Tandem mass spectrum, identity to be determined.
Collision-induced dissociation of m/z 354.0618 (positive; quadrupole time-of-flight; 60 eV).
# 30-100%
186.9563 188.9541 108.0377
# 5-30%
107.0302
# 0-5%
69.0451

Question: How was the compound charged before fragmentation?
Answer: [M+H]+
Question: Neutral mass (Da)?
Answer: 353.0539
Question: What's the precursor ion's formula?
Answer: C15H18BrFN3O+
Question: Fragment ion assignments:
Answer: 186.9563 C7H5BrF+; 108.0377 C7H5F+; 107.0302 C7H4F+
Question: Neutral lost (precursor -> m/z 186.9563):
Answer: C8H13N3O
Question: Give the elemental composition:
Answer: C15H17BrFN3O
Question: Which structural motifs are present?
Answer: methoxy; tertiary amine; benzene ring; pyrrolidine; imidazole; aryl fluoride; aryl bromide
Question: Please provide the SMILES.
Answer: COC1CC(c2ncc[nH]2)N(Cc2ccc(F)cc2Br)C1
